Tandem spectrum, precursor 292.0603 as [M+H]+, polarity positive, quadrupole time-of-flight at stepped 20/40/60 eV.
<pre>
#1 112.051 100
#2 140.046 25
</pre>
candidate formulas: C9H11ClFN5O3 (-1.4 ppm), C12H10ClN5O2 (+2.5 ppm), C10H9N7O2S (-2.8 ppm), C7H18NO7PS (-3.9 ppm); 52 CHNOPSFCl formulas within 10 ppm
formula: C12H10ClN5O2
fragments: 140.046 C5H6N3O2+; 112.051 C4H6N3O+
smiles: Cn1ncn(CC(=O)Nc2ccc(C#N)c(Cl)c2)c1=O
